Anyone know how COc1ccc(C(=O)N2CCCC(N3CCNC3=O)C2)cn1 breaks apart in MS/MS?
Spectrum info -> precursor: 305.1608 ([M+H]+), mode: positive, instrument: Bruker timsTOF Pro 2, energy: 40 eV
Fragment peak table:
Major (30-100%): 136.040
Moderate (5-30%): 95.013	108.045
Minor (0-5%): 80.050
CCS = 168.0
